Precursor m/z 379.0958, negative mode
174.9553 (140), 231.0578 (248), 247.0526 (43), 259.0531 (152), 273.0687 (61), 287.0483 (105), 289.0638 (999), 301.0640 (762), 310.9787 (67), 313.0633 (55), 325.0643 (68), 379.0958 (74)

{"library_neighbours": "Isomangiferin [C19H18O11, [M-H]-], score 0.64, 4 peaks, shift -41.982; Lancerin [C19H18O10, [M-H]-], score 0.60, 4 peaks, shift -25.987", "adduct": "[M-H]-", "formula": "C19H21ClO6", "fragments": "301.0640 C17H14ClO3-, 289.0638 C16H14ClO3-, 287.0483 C16H12ClO3-, 259.0531 C15H12ClO2-, 231.0578 C14H12ClO-", "smiles": "OCC1OC(c2ccc(Cl)c(Cc3ccc(O)cc3)c2)C(O)C(O)C1O", "instrument": "Orbitrap ID-X", "collision_energy": "30% (normalized)"}
